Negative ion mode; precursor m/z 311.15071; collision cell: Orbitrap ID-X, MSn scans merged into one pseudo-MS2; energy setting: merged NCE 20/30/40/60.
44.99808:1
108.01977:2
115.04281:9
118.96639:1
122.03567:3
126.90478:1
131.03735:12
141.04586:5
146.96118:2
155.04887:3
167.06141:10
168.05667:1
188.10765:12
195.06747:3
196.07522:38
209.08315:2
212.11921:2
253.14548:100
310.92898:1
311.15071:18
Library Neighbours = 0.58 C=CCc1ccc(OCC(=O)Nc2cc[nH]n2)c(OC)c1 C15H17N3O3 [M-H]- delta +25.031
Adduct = [M-H]-
Formula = C17H20N4O2
Fragments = 253.14548 C15H17N4-; 188.10765 C12H14NO-; 115.04281 C8H5N-
Smiles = CC(C)Cn1ccc2c(OCC(=O)Nc3ccn[nH]3)cccc21
Name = 2-((1-isobutyl-1H-indol-4-yl)oxy)-N-(1H-pyrazol-3-yl)acetamide
